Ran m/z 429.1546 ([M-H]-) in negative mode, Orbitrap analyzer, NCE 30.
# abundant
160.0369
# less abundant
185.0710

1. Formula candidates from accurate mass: C22H21F3N4O2 (+0.5 ppm), C19H30F4O2S2 (-1.1 ppm), C11H23F5N6O6 (+4.5 ppm); 96 CHNOPSFCl formulas within 5 ppm
2. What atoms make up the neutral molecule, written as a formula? C22H21F3N4O2
3. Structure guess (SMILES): Cc1ccc(-c2ccc(=O)n(CCCNC(=O)Nc3cccc(C(F)(F)F)c3)n2)cc1
